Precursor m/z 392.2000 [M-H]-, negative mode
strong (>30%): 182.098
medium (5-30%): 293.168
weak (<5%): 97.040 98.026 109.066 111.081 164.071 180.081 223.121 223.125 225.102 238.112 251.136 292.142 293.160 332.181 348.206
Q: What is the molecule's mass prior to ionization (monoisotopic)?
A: 393.2052
Q: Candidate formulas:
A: C22H32ClNO3 (+0.5 ppm), C23H27N3O3 (+5.2 ppm), C15H26F3N7O2 (-6.9 ppm), C12H27F4N7O3 (-9.9 ppm); 61 CHNOPSFCl formulas within 10 ppm
Q: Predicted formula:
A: C23H27N3O3
Q: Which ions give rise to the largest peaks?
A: 293.168 C19H21N2O-; 182.098 C13H12N-; 98.026 C4H4NO2-
Q: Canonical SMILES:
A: Cc1ccc2nc(C3CC3)cc(C(=O)N3CCC(C4(C)COC(=O)N4)CC3)c2c1
Q: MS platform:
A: Bruker timsTOF Pro 2
Q: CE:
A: 40 eV
Q: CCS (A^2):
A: 201.3
